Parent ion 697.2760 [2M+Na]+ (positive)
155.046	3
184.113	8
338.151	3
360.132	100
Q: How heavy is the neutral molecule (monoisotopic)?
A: 337.1426
Q: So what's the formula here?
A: C19H19N3O3
Q: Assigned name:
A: N-{[1,1'-biphenyl]-2-yl}-2-(2,4-dioxo-1,3-diazinan-1-yl)-N-methylacetamide
Q: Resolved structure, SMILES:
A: CN(C(=O)CN1CCC(=O)NC1=O)c1ccccc1-c1ccccc1
Q: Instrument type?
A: Bruker timsTOF Pro 2
Q: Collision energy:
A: 40 eV
Q: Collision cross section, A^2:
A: 254.5
